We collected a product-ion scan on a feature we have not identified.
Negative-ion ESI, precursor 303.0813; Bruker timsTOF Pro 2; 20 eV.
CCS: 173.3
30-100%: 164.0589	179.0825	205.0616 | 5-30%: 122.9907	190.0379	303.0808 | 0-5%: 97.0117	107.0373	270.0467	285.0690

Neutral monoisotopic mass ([M-H]-): 303.0813 + 1.0073 = 304.0886 Da
Formula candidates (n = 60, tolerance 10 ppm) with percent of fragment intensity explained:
C8H16N8OS2 -0.9 ppm, 99%
C15H16N2O3S +1.4 ppm, 100%
C12H17FN2O4S -2.4 ppm, 99%
C10H17ClN6OS +4.2 ppm, 100%
C8H13FN8O2S +6.4 ppm, 99%
Result: C15H16N2O3S (+1.4 ppm, RDBE 9). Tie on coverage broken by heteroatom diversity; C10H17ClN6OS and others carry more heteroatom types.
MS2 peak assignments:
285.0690 C15H13N2O2S-, loss of water (H2O)
270.0467 C14H10N2O2S-, loss of CH5O
205.0616 C10H9N2O3-, loss of C5H6S
190.0379 C9H6N2O3-, loss of C6H9S
179.0825 C9H11N2O2-, loss of C6H4OS
164.0589 C8H8N2O2-, loss of C7H7OS
122.9907 C6H3OS-, loss of C9H12N2O2
97.0117 C5H5S-, loss of C10H10N2O3
The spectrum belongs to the C15H16N2O3S compound CNC(=O)c1cc(OC)ccc1NC(=O)Cc1cccs1.
